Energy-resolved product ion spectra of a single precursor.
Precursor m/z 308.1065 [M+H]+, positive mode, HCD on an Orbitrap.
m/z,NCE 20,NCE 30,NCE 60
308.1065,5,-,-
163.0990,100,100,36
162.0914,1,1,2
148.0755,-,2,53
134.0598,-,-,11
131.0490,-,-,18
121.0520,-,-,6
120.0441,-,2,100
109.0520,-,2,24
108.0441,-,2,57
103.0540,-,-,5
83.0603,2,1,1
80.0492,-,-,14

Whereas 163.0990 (C10H13NO+) is the most intense fragment under gentle conditions, 120.0441 (C7H6NO+) prevails under harsh ones.
Formula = C14H17N3O3S
Name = 2-ethyl-4-[(1-methyl-1H-imidazol-4-yl)sulfonyl]-3,4-dihydro-2H-1,4-benzoxazine
Smiles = CCC1CN(S(=O)(=O)c2cn(C)cn2)c2ccccc2O1
